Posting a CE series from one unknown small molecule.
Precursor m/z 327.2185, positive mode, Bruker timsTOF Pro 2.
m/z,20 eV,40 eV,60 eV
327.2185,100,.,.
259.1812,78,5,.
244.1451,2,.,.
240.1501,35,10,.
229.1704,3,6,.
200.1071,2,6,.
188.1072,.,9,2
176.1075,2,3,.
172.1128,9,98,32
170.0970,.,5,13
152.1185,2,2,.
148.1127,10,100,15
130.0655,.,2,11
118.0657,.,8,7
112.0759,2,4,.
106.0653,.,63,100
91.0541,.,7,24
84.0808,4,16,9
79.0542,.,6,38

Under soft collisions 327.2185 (C19H27N4O+) leads; under hard collisions 106.0653 (C7H8N+) leads.
adduct: [M+H]+
formula: C19H26N4O
smiles: CC(C)NC(=O)C(c1ccccc1)N1CCCC1Cn1cccn1
